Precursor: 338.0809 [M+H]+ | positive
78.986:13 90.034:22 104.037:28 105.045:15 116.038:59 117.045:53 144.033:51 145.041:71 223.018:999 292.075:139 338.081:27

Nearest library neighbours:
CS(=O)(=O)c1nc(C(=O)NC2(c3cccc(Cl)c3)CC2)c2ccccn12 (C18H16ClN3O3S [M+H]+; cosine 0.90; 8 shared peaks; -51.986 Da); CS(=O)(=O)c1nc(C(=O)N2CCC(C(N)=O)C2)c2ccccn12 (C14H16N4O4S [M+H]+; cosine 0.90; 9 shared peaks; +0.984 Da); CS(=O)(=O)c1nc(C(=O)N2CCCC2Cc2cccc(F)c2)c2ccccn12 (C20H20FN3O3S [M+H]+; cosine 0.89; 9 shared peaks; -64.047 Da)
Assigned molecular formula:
C14H15N3O5S
Annotate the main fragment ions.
292.075 C13H14N3O3S+, 223.018 C9H7N2O3S+, 145.041 C8H5N2O+
Neutral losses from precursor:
CH2O2 (formic acid (or H2O + CO)) to 292.075
What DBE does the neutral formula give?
9
Deduced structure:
CS(=O)(=O)c1nc(C(=O)N2CCCC2C(=O)O)c2ccccn12
Instrument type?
Bruker timsTOF Pro 2
CE:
20/40/60 eV combined
Collision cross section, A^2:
174.9
